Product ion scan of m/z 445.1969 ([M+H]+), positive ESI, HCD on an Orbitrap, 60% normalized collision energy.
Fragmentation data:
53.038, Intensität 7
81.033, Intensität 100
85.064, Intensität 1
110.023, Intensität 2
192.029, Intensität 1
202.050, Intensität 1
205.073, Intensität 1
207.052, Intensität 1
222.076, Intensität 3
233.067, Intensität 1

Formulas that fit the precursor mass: C23H28N2O7 (-0.1 ppm), C21H30F2N2O4S (+0.4 ppm), C18H35Cl2FN4OS (+0.8 ppm), C17H29N6O6P (+2.3 ppm); 90 CHNOPSFCl formulas within 5 ppm. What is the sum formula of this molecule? C23H28N2O7. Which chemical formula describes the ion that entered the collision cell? C23H29N2O7+. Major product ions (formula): 81.033 C5H5O+, 53.038 C4H5+. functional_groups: amide, lactam, methoxy, benzene ring. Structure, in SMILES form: C1=CC2OC13CN(CC1CCCO1)C(=O)C3C2C(=O)Nc1cc(OC)c(OC)c(OC)c1.
